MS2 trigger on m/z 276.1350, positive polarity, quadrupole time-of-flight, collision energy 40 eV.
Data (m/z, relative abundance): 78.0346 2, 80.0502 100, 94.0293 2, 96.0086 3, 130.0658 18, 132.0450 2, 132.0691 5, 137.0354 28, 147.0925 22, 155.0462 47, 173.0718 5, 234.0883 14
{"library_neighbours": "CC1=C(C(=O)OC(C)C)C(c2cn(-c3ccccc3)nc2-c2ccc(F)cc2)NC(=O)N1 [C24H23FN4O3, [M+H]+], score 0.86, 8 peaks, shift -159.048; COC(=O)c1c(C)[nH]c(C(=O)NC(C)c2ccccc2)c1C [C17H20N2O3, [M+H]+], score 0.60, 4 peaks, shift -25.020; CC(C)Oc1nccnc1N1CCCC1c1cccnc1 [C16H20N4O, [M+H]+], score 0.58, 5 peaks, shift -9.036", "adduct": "[M+H]+", "candidate_formulas": "C14H17N3O3 (+2.7 ppm), C12H19F2N3S (+3.4 ppm), C11H21ClF3NO (+4.9 ppm); 17 CHNOPSFCl formulas within 10 ppm", "formula": "C14H17N3O3", "fragments": "155.0462 C6H7N2O3+; 147.0925 C9H11N2+; 137.0354 C6H5N2O2+; 130.0658 C9H8N+; 80.0502 C5H6N+", "groups": "ester; urea; pyridine", "smiles": "CC1=C(C(=O)OC(C)C)C(c2cccnc2)NC(=O)N1"}
